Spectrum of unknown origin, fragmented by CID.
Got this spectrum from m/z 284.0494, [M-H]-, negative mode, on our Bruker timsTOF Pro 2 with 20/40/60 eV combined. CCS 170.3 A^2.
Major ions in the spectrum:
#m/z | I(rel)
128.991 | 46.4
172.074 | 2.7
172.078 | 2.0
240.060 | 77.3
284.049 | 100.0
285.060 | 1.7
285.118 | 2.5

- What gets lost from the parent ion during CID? CO2 (carbon dioxide) to 240.060
- Elemental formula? C13H13ClFNO3
- Functional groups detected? carboxylic acid, amide, benzene ring, piperidine, aryl fluoride, aryl chloride
- Any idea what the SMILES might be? O=C(O)C1CCCN(C(=O)c2cccc(F)c2Cl)C1
